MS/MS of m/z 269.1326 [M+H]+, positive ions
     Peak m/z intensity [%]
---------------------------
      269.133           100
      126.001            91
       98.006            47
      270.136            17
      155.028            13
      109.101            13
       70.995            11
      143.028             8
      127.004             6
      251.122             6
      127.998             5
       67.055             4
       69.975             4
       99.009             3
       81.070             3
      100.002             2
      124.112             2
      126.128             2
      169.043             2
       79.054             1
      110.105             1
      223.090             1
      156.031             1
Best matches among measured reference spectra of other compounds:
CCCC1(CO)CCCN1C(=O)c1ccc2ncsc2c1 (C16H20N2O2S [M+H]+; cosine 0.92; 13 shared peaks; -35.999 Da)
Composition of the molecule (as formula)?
C13H20N2O2S
Fragment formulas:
251.122 C13H19N2OS+, 155.028 C6H7N2OS+, 143.028 C5H7N2OS+, 126.001 C5H4NOS+, 109.101 C8H13+, 98.006 C4H4NS+, 67.055 C5H7+
Determine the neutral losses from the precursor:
H2O (water) to 251.122
Q: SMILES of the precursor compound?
Cc1cc(C(=O)N2CCCC(CCO)CC2)ns1
Instrument:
Bruker timsTOF Pro 2
Which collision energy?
stepped 20/40/60 eV
Collision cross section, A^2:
159.9
